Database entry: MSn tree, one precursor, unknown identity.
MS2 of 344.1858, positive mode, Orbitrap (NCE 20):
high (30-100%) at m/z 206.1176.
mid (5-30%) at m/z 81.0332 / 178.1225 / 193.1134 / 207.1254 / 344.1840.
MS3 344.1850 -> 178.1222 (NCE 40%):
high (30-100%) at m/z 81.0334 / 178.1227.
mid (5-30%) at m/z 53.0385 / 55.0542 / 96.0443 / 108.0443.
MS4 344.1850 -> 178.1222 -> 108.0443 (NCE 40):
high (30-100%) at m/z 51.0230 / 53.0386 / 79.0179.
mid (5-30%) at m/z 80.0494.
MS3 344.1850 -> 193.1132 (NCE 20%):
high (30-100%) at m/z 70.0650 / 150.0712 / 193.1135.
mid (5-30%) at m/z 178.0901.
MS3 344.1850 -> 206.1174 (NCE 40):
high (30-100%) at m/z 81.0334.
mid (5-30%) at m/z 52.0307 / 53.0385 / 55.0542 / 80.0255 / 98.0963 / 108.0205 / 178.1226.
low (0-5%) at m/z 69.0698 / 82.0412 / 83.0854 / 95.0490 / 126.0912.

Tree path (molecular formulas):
C20H26NO4+ -(C9H10O3)-> C11H16NO+ -(C5H10)-> C6H6NO+
C20H26NO4+ -(C8H10O2)-> C12H16NO2+
{"adduct": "[M+H]+", "formula": "C20H25NO4", "smiles": "CCOc1ccc(OCc2ccc(C(=O)N3CCC(C)CC3)o2)cc1"}
